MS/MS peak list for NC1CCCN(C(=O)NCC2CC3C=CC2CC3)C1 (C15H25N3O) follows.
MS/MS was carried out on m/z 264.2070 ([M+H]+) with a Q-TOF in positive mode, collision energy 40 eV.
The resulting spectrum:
high (above 30% of base peak)	84.081 [C5H10N+]	99.092 [C5H11N2+]
mid (5-30%)	79.054 [C6H7+]	82.065 [C5H8N+]	93.070 [C7H9+]	100.076 [C5H10NO+]	121.101 [C9H13+]	127.087 [C6H11N2O+]	138.128 [C9H16N+]	164.107 [C10H14NO+]
low (below 5%)	67.055 [C5H7+]	70.065 [C4H8N+]	77.039 [C6H5+]	84.045 [C4H6NO+]	98.060 [C5H8NO+]	110.060 [C6H8NO+]
CCS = 169.9
